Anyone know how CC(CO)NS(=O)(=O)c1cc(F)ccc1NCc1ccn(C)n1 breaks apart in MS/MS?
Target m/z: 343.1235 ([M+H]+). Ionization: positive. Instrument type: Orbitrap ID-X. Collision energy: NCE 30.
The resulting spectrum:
Strong [>30%]: 95.061 [C5H7N2+] | Medium [5-30%]: 231.106, 247.125 | Weak [<5%]: 113.072, 136.064, 204.094
